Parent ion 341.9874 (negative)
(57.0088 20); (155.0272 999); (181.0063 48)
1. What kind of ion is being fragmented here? [M-H]-
2. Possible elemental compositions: C12H5N7O2S2 (+0.2 ppm), C13H11Cl2N3O2S (-0.7 ppm), C11H7ClFN5O3S (+1.3 ppm), C11H9N3O6S2 (+4.1 ppm); 52 CHNOPSFCl formulas within 5 ppm
3. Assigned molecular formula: C13H11Cl2N3O2S
4. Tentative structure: Cc1ccsc1C(=O)NNC(=O)Nc1ccc(Cl)c(Cl)c1
5. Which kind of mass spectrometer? Orbitrap ID-X
6. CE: NCE 20%
